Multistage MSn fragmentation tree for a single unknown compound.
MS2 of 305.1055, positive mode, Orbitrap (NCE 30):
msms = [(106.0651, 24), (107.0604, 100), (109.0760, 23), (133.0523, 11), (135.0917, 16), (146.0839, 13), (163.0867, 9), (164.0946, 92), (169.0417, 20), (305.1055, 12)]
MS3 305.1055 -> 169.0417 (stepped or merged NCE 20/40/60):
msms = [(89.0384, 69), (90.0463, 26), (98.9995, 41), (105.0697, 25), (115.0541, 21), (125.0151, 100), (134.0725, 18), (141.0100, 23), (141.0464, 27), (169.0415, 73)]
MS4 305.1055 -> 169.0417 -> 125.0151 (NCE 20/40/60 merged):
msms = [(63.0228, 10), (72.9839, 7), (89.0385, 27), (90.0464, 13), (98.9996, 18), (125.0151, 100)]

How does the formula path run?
C16H18ClN2O2+ -(C7H8N2O)-> C9H10ClO+ -(C2H4O)-> C7H6Cl+
1. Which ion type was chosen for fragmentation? [M+H]+
2. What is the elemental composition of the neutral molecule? C16H17ClN2O2
3. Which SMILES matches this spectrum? c1ccnc(CNC(=O)C(C)Oc2ccc(Cl)cc2C)c1
